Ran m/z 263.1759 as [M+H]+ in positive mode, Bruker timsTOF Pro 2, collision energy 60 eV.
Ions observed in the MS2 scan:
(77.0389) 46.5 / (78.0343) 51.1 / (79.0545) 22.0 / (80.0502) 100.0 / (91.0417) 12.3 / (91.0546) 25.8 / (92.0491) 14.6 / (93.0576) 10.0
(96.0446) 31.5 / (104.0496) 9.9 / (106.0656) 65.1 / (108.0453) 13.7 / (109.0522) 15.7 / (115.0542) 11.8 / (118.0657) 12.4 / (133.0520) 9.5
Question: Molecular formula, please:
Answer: C15H22N2O2
Question: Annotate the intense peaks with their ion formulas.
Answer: 106.0656 C7H8N+; 80.0502 C5H6N+; 78.0343 C5H4N+
Question: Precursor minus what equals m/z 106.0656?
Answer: C8H15NO2
Question: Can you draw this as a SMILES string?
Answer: CC1OCCC1NCc1ccnc(OC2CCC2)c1
